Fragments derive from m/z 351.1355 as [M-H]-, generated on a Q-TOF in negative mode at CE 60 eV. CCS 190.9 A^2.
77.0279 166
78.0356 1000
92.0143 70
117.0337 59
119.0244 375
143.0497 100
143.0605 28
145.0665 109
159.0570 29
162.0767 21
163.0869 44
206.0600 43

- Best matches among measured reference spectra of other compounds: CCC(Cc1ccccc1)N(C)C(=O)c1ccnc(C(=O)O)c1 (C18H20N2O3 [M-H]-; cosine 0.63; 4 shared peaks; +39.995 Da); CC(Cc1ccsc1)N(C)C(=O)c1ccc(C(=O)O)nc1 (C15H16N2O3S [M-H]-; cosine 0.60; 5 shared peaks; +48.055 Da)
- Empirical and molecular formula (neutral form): C20H20N2O4
- Write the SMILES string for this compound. CCCN(C(=O)c1cc(C(=O)O)ccn1)C(C)c1cc2ccccc2o1
- Title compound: 2-{[1-(1-benzofuran-2-yl)ethyl](propyl)carbamoyl}pyridine-4-carboxylic acid
